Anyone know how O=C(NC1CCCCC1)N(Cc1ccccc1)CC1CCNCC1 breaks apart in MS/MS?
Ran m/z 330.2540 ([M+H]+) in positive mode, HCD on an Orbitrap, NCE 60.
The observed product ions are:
55.0541 (2, C4H7+), 83.0853 (3, C6H11+), 91.0540 (44, C7H7+), 98.0962 (100, C6H12N+)
